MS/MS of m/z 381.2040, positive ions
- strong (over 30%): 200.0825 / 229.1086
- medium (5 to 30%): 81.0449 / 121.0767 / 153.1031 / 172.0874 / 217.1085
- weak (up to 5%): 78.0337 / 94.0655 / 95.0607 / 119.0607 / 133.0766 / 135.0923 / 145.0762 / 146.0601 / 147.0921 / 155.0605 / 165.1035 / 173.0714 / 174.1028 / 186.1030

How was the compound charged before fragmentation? [M+H]+
Neutral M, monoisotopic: 380.1961
Candidate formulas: C12H26ClFN10O (+1.0 ppm), C20H24N6O2 (+1.7 ppm), C12H28F4N6OS (-3.7 ppm), C18H23F3N6 (+8.1 ppm); 63 CHNOPSFCl formulas within 10 ppm
Which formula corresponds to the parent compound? C20H24N6O2
Canonical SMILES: c1[nH]ncc1C1OCCCC1CNC(=O)c1cnn(-c2ccccn2)c1CC
Instrument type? Bruker timsTOF Pro 2
CE: 40 eV
CCS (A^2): 186.8
